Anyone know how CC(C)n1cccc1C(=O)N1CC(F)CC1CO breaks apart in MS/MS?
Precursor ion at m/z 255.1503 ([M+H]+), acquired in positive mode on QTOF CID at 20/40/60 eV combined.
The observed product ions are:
big peaks [over 30%]: 94.029 [C5H4NO+], 136.076 [C8H10NO+]
mid-size peaks [5 to 30%]: 66.034 [C4H4N+], 102.072 [C5H9FN+]
small peaks [up to 5%]: 120.082 [C5H11FNO+], 255.151 [C13H20FN2O2+]
